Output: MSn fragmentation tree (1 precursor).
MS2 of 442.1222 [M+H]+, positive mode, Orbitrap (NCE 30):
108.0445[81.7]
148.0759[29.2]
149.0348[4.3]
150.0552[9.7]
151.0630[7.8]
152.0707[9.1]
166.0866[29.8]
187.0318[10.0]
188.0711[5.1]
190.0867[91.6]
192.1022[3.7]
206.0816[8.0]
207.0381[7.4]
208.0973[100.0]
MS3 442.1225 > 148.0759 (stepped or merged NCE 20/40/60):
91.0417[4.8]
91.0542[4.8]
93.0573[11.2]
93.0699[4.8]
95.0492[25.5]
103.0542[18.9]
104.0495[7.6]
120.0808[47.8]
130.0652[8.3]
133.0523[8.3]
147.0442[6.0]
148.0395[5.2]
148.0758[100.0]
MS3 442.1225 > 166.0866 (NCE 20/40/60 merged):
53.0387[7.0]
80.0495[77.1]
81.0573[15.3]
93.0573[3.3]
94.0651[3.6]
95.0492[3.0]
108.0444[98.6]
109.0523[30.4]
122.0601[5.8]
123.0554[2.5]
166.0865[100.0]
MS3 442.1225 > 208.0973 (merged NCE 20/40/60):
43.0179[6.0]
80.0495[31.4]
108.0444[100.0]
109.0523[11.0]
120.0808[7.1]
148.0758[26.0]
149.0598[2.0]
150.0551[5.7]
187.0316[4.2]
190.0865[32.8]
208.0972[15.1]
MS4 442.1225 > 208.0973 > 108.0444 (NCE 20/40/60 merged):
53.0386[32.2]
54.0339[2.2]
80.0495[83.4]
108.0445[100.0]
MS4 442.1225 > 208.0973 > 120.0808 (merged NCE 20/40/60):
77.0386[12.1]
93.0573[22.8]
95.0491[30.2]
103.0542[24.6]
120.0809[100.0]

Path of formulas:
C19H19F3N3O6+ -(C10H9F3N2O5)-> C9H10NO+
C19H19F3N3O6+ -(C10H7F3N2O4)-> C9H12NO2+
C19H19F3N3O6+ -(C8H5F3N2O3)-> C11H14NO3+ -(C5H8O2)-> C6H6NO+
C19H19F3N3O6+ -(C8H5F3N2O3)-> C11H14NO3+ -(C3H4O3)-> C8H10N+
Formula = C19H18F3N3O6
Smiles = CC(=O)Nc1ccc(OCC(C)(O)C(=O)Nc2ccc([N+](=O)[O-])c(C(F)(F)F)c2)cc1
Name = Andarine
